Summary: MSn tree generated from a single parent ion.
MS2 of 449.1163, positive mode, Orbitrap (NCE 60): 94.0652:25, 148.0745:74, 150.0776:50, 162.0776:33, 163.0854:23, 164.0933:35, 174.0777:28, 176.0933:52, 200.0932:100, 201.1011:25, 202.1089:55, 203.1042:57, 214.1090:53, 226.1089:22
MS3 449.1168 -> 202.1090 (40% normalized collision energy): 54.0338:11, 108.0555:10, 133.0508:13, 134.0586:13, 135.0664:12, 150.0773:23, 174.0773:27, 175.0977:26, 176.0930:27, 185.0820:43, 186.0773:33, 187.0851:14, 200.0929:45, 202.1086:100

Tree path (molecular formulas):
C19H22ClN6O3S+ -(C9H10ClNO3S)-> C10H12N5+
Fragmented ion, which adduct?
[M+H]+
Molecular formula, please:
C19H21ClN6O3S
Proposed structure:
COc1ccc(Cl)cc1S(=O)(=O)N1CC2CN(c3ncnc4c3ncn4C)CC2C1
